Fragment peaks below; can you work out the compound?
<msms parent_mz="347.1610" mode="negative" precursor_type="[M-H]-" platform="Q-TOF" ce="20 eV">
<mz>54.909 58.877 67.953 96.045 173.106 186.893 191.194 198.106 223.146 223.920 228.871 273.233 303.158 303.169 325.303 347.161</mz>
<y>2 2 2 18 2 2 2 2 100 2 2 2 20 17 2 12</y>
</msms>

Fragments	303.169 C17H23N2O3-; 96.045 C5H6NO-
Neutral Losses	CO2 (carbon dioxide) to 303.169
Formula	C18H24N2O5
Smiles	C(NC(=O)C1CC(=O)N(C2CCCCCC2)C1)c1ccc(C(=O)O)o1
Name	5-{[(1-cycloheptyl-5-oxopyrrolidin-3-yl)formamido]methyl}furan-2-carboxylic acid
